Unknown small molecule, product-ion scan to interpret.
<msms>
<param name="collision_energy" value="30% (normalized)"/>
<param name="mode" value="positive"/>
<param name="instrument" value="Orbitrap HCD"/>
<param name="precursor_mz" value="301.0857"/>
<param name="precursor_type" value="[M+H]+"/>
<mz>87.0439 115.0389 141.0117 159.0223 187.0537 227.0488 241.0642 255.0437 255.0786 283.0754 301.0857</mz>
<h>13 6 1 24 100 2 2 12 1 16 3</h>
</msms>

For [M+H]+ the neutral molecule weighs 301.0857 - 1.0073 = 300.0784.
Of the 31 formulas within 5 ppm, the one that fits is C12H16N2O5S (+1.4 ppm, RDBE 6).
Key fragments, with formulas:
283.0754 C12H15N2O4S+, loss of water (H2O)
255.0437 C10H11N2O4S+, loss of ethanol (C2H6O)
187.0537 C7H11N2O2S+, loss of C5H6O3
159.0223 C5H7N2O2S+, loss of C7H10O3
87.0439 C4H7O2+, loss of C8H10N2O3S
Fragment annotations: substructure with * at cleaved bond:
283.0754 *C(=O)CCCC(=O)Nc1nc(C)c(C(=O)OCC)s1
255.0437 *C(=O)c1sc(NC(=O)CCCC(=O)O)nc1C
187.0537 *Nc1nc(C)c(C(=O)OCC)s1
159.0223 *Nc1nc(C)c(C(=O)O*)s1
The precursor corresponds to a C12H16N2O5S species with structure CCOC(=O)c1sc(NC(=O)CCCC(=O)O)nc1C.
